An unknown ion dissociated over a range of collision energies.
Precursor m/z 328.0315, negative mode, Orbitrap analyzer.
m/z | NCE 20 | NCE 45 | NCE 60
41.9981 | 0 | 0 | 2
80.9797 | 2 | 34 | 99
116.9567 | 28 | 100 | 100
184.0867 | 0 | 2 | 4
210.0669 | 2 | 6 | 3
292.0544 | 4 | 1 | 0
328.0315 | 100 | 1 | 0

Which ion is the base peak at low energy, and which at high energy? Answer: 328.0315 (C16H11ClN3OS-) and 116.9567 (C4H2ClS-), respectively.
Question: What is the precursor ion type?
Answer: [M-H]-
Question: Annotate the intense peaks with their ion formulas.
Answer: 116.9567 C4H2ClS-; 80.9797 C4HS-
Question: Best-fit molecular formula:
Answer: C16H12ClN3OS
Question: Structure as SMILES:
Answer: Cc1ccc(-c2ncc(NC(=O)c3ccc(Cl)s3)cn2)cc1
